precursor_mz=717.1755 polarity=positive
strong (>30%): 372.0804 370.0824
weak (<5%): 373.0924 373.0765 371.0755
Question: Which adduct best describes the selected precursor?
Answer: [2M+Na]+
Question: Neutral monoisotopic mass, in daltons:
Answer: 347.0924
Question: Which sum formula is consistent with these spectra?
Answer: C18H18ClNO4
Question: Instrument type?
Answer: Bruker timsTOF Pro 2
Question: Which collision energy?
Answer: 20 eV
Question: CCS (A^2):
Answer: 248.2
